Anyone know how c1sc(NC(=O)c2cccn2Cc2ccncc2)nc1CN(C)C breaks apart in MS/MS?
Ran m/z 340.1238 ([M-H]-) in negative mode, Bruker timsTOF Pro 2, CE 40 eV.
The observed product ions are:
103.029 26 C6H3N2-
157.076 125 C10H9N2-
182.073 197 C11H8N3-
202.044 520 C10H8N3S-
225.079 999
261.078 39
262.086 276
280.042 89
CCS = 184.0
